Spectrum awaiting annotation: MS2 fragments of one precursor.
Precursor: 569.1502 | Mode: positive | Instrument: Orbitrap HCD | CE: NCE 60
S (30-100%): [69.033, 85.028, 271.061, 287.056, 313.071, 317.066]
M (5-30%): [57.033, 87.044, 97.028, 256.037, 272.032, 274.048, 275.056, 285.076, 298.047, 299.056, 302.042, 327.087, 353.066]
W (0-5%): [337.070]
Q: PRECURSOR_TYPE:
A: [M+H]+
Q: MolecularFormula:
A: C25H28O15
Q: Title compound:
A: Polygalaxanthone III
Q: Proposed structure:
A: C1(c2c(O)cc3oc4cc(O)c(OC)cc4c(=O)c3c2O)OC(COC2OCC(O)(CO)C2O)C(O)C(O)C1O
Q: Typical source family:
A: Polygalaceae
